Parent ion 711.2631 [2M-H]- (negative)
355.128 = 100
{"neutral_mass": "356.1348", "formula": "C17H19F3N2O3", "instrument": "Bruker timsTOF Pro 2", "collision_energy": "20 eV", "ccs": "260.1"}
